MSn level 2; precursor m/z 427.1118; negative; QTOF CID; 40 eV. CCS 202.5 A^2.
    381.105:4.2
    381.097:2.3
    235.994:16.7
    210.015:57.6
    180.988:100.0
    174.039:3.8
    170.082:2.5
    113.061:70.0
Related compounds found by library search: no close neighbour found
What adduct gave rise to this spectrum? [M+HCOO]-
Mass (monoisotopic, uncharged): 382.1118
MolecularFormula: C18H23ClN2O3S
Q: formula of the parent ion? C19H24ClN2O5S-
Which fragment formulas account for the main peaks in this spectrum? 381.105 C18H22ClN2O3S-; 235.994 C11H7ClNOS-; 210.015 C10H9ClNS-; 180.988 C9H6ClS-; 113.061 C6H9O2-
Tentative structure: Cc1c(CNC(=O)NCC(CO)C2CCOC2)sc2ccc(Cl)cc12
